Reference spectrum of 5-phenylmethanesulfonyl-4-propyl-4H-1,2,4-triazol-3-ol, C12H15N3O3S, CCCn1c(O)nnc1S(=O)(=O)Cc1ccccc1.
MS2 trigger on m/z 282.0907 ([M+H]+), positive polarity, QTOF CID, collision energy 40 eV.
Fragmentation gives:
- medium (5-30%): 176.082
- tall (30-100%): 98.035 [C3H4N3O+],91.055 [C7H7+]
Collision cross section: 156.9
